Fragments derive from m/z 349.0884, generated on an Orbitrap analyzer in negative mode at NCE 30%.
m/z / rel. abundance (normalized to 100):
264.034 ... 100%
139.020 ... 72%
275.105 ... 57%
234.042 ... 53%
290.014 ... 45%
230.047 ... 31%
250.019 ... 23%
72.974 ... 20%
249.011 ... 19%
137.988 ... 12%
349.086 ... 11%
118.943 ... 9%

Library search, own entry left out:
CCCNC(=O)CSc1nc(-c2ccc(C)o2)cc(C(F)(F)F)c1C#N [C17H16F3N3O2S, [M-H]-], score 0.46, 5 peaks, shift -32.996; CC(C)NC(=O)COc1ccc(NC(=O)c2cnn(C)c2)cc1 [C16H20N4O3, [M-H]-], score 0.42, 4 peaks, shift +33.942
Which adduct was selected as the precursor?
[M-H]-
Formula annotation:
C16H19ClN4OS
Likely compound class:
Aryl thioethers
Structural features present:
amide, thioether, benzene ring, pyrimidine, aryl chloride
Assigned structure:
CCCNC(=O)CSc1cc(NCc2ccc(Cl)cc2)ncn1
